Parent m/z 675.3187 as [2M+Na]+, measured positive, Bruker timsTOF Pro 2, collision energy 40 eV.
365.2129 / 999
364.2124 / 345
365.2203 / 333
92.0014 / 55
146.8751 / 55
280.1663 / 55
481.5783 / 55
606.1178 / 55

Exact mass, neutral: 326.1664. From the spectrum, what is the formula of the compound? C16H26N2O3S. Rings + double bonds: 5. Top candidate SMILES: Cc1ccc(CC(=O)NCCCN(C(C)C)S(C)(=O)=O)cc1.
